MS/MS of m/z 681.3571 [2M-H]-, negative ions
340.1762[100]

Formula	C16H22F3N5
Fragments	340.1762 C16H21F3N5-
Rdbe	7
Instrument	Bruker timsTOF Pro 2
Collision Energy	40 eV
